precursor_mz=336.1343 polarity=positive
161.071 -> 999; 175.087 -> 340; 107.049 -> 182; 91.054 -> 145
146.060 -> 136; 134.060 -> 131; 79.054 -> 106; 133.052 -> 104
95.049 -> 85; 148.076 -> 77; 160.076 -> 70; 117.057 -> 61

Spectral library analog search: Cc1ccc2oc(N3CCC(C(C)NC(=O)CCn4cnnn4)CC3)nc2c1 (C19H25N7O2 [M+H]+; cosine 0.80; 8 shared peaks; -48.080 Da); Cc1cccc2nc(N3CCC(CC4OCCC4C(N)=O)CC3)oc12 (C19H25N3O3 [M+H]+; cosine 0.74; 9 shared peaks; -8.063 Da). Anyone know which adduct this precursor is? [M+H]+. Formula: C19H17N3O3. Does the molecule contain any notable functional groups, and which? methoxy; benzene ring. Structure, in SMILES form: COc1ccccc1-c1cc(CNc2nc3cc(C)ccc3o2)on1. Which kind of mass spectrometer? Orbitrap ID-X. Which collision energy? 60% (normalized).
